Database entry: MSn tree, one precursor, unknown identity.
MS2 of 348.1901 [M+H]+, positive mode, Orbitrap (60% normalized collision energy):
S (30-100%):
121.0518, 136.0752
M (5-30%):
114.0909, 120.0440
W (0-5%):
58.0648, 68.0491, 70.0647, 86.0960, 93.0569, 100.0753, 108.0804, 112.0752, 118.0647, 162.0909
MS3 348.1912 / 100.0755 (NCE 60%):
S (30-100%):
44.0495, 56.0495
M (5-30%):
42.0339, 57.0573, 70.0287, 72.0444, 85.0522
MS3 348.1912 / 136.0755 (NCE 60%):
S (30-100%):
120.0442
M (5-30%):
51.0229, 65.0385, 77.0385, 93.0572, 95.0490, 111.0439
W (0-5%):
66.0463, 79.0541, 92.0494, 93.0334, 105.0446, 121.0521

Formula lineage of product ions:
C18H26N3O4+, minus C13H16N2O3 gives C5H10NO+
C18H26N3O4+, minus C10H16N2O3 gives C8H10NO+
formula	C18H25N3O4
smiles	C1(=O)CC(C(=O)NCC2CN(C)CCO2)CN1c1ccccc1OC
